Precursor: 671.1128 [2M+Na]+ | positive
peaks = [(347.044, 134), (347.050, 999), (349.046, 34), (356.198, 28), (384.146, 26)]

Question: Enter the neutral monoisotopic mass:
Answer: 324.0602
Question: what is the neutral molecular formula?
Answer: C14H16N2O3S2
Question: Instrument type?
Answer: Bruker timsTOF Pro 2
Question: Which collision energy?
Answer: 20/40 eV combined
Question: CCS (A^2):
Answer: 251.8
